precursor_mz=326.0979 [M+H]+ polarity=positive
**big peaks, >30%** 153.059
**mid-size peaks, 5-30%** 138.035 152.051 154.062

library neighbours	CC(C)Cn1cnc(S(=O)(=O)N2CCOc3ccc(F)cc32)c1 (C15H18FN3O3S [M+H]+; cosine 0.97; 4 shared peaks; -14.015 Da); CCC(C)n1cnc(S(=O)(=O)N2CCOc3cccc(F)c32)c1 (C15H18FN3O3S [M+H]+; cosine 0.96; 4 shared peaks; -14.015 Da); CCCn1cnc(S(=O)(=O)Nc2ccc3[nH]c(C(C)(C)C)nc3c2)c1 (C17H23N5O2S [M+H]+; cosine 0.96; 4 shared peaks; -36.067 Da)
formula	C14H16FN3O3S
smiles	CC(C)n1cnc(S(=O)(=O)N2CCOc3cccc(F)c32)c1
instrument	Bruker timsTOF Pro 2
collision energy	40 eV
ccs	171.6
